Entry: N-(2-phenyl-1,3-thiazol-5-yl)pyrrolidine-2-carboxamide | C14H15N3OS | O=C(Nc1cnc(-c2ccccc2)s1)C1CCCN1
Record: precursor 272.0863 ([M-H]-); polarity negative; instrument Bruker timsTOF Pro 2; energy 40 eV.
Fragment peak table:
# BIG PEAKS [over 30%]
147.014 174.025 [C9H6N2S-] 175.033 [C9H7N2S-]
# MID-SIZE PEAKS [5 to 30%]
70.983 182.072 272.086 [C14H14N3OS-]
# SMALL PEAKS [up to 5%]
120.018 134.007 136.022 143.061 169.044 [C7H9N2OS-] 201.049 [C11H9N2S-] 210.103
Collision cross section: 166.0
